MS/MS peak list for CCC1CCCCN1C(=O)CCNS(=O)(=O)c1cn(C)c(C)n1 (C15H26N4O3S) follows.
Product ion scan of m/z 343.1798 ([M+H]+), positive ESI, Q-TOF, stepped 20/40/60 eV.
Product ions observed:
ms2:
- [95.0611, 76]
- [97.0767, 304]
- [114.1286, 280]
- [159.0231, 612]
- [168.1390, 198]
- [176.0495, 529]
- [177.0335, 96]
- [178.0441, 38]
- [188.0494, 94]
- [230.0599, 76]
- [247.1118, 54]
- [343.1802, 1000]
